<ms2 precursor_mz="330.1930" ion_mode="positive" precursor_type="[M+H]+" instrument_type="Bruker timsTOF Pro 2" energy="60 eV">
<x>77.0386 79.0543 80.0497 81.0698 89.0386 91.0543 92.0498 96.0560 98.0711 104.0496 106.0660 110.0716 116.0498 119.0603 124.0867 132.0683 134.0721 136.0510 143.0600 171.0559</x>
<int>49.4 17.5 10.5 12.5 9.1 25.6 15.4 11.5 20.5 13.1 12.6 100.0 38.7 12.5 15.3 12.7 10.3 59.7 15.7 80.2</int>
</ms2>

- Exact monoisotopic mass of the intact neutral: 329.1852
- Give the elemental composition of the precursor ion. C17H24N5O2+
- List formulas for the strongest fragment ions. 136.0510 C6H6N3O+, 116.0498 C8H6N+, 110.0716 C5H8N3+, 98.0711 C4H8N3+, 92.0498 C6H6N+, 91.0543 C7H7+, 79.0543 C6H7+, 77.0386 C6H5+
- Looking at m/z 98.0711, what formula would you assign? C4H8N3+
- What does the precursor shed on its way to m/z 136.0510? C11H18N2O
- Which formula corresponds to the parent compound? C17H23N5O2
- Count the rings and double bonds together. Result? 9
- Substructures: amide; pyrazole; alkyne
- Report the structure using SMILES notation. C#CCCC1(CCC(=O)Nc2cc(C3CCCOC3)nn2C)N=N1
